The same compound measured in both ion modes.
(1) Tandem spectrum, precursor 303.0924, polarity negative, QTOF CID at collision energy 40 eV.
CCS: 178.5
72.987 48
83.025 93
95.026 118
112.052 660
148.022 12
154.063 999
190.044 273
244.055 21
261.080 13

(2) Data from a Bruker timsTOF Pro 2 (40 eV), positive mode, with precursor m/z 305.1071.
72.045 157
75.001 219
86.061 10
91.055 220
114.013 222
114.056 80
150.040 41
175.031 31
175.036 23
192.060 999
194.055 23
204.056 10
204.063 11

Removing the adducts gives 304.0997 from 303.0924 as [M-H]-, 304.0998 from 305.1071 as [M+H]+.
Formula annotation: C14H16N4O2S
Product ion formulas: from the [M-H]- precursor, 190.044 C9H8N3S-, 95.026 C4H3N2O-, 83.025 C3H3N2O-
Molecule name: N-(5-benzyl-1,3,4-thiadiazol-2-yl)-3-acetamidopropanamide
Predicted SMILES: s1c(Cc2ccccc2)nnc1NC(=O)CCNC(C)=O
